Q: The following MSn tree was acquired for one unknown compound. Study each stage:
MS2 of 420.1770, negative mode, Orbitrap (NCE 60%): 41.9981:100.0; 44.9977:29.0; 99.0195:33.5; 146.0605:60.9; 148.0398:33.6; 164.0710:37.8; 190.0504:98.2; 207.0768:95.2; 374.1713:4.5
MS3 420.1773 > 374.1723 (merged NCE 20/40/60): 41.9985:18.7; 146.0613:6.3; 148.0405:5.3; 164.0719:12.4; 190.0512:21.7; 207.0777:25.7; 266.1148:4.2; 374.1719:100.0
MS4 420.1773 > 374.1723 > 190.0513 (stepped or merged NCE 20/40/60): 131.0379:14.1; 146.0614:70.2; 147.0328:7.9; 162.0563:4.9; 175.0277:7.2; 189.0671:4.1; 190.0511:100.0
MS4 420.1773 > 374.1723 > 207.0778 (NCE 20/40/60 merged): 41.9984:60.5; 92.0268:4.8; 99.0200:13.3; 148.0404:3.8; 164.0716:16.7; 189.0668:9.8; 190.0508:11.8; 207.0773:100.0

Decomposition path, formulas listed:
C20H26N3O7- -(CH2O2)-> C19H24N3O5- -(C9H16N2O2)-> C10H8NO3-
C20H26N3O7- -(CH2O2)-> C19H24N3O5- -(C9H13NO2)-> C10H11N2O3-
ADDUCT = [M+HCOO]-
FORMULA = C19H25N3O5
SMILES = COc1cccc(C(=O)NCC(=O)NC2CCC(=O)NC2C2CCCO2)c1
NAME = 2-[(3-methoxyphenyl)formamido]-N-[6-oxo-2-(oxolan-2-yl)piperidin-3-yl]acetamide
